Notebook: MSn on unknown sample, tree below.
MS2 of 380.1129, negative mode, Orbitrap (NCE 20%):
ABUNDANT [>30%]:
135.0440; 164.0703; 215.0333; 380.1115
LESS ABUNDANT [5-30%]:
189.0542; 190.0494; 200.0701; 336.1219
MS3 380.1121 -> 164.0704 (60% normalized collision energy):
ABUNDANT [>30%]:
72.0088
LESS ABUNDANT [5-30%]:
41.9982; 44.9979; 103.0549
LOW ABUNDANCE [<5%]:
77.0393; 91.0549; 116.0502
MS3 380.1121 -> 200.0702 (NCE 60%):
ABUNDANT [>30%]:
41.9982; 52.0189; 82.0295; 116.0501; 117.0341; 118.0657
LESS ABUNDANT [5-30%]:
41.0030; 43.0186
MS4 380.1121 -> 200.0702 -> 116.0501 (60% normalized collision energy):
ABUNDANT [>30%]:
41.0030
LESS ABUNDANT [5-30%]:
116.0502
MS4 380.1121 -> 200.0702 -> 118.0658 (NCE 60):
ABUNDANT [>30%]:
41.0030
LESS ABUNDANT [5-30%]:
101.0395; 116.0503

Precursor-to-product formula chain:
C21H18NO6- -(C9H8O4)-> C12H10NO2- -(C4H4O2)-> C8H6N-
C21H18NO6- -(C9H8O4)-> C12H10NO2- -(C4H2O2)-> C8H8N-
Q: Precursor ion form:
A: [M-H]-
Q: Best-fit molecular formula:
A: C21H19NO6
Q: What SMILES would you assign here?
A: N(C(=O)Cc1c(C)c2ccc(O)cc2oc1=O)C(Cc1ccccc1)C(=O)O
Q: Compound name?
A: EiM07-28439
